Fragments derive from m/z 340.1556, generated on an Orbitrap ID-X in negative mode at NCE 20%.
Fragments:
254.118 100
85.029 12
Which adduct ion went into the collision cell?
[M-H]-
Q: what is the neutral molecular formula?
C20H23NO4
Precursor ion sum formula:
C20H22NO4-
Which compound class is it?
Phenoxyacetic acid derivatives
Functional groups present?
carboxylic acid; amide; benzene ring
Which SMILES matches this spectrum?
Cc1cc(C)cc(NC(=O)Cc2ccc(OC(C)(C)C(=O)O)cc2)c1
Proposed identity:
Efaproxiral
